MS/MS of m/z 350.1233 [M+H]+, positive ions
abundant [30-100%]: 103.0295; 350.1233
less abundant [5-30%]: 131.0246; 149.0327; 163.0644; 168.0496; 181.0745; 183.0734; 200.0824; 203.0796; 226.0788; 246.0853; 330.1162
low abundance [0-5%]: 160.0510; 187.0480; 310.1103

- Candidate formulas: C13H24ClN5S2 (-0.4 ppm), C8H21F2N7O2S2 (-1.7 ppm), C16H14F3N5O (+2.8 ppm), C10H24NO10P (+6.4 ppm), C16H20ClN5S (+9.2 ppm); 77 CHNOPSFCl formulas within 10 ppm
- Which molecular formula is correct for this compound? C16H14F3N5O
- What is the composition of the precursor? C16H15F3N5O+
- What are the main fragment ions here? 203.0796 C9H10F3N2+; 183.0734 C9H9F2N2+; 103.0295 C6H3N2+
- Loss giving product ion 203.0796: C7H5N3O
- Inferred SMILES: N#Cc1ccc(C(=O)NCC2CCc3nc(C(F)(F)F)cn3C2)nc1
- Instrument: Bruker timsTOF Pro 2
- CE: 20/40/60 eV combined
- CCS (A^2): 180.9
